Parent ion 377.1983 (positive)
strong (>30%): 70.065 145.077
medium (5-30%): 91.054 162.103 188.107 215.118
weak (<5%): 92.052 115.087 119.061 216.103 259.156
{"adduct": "[M+H]+", "neutral_mass": "376.1899", "formula": "C22H24N4O2", "fragments": "215.118 C13H15N2O+; 145.077 C9H9N2+; 70.065 C4H8N+", "smiles": "CC(NC(=O)C1CCCN1C(=O)Cc1ccccc1)c1nc2ccccc2[nH]1", "instrument": "Bruker timsTOF Pro 2", "collision_energy": "40 eV", "ccs": "186.4"}
